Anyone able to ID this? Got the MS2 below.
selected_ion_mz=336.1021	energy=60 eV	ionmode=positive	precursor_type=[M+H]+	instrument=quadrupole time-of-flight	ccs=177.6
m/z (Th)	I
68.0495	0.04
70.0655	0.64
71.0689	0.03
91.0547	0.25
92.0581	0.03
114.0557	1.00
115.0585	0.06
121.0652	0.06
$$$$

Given [M+H]+, one obtains M = 336.1021 - 1.0073 = 335.0948 Da.
Elemental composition C15H17N3O4S (+2.5 ppm, RDBE 9), picked from 78 formulas within 10 ppm.
Interpreting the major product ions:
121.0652 C8H9O+, loss of C7H9N3O3S
114.0557 C5H8NO2+, loss of C10H10N2O2S
91.0547 C7H7+, loss of C8H11N3O4S; benzyl/tropylium
70.0655 C4H8N+, loss of C11H10N2O4S
68.0495 C4H6N+, loss of C11H12N2O4S
Fragment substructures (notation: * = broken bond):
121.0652 *Cc1ccccc1OC
114.0557 *CCN1CCOC1=O
91.0547 *Cc1ccccc1*
Identified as 3-[2-({5-[(2-methoxyphenyl)methyl]-1,3,4-oxadiazol-2-yl}sulfanyl)ethyl]-1,3-oxazolidin-2-one (C15H17N3O4S); SMILES: c1(SCCN2CCOC2=O)nnc(Cc2ccccc2OC)o1
